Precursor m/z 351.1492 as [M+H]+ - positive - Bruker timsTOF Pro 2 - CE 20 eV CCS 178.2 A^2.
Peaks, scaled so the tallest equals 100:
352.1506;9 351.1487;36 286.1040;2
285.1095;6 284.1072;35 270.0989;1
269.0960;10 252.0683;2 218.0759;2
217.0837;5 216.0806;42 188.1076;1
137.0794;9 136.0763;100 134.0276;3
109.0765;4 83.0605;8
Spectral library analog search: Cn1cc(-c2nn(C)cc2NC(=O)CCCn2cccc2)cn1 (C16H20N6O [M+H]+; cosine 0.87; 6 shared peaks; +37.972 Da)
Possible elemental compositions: C16H28ClO4P (+1.6 ppm), C16H22N4O3S (+1.9 ppm), C13H23F5N2OS (-9.1 ppm); 72 CHNOPSFCl formulas within 10 ppm
What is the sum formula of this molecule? C16H22N4O3S
Proposed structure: Cn1cc(C2CS(=O)(=O)CCN2C(=O)CCCn2cccc2)cn1
